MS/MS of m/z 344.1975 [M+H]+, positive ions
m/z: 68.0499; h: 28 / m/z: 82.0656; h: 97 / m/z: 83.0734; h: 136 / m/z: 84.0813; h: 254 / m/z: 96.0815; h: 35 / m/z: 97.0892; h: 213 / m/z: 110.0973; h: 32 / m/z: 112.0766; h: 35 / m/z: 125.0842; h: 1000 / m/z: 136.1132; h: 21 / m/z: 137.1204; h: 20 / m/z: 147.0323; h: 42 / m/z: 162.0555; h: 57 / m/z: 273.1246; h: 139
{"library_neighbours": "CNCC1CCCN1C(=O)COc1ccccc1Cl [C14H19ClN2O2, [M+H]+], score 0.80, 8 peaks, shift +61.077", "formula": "C19H25N3O3", "smiles": "COc1cc(C#N)ccc1OCC(=O)N1CCCC1CN1CCCC1", "name": "3-methoxy-4-(2-oxo-2-{2-[(pyrrolidin-1-yl)methyl]pyrrolidin-1-yl}ethoxy)benzonitrile", "instrument": "Bruker timsTOF Pro 2", "collision_energy": "40 eV", "ccs": "184.1"}
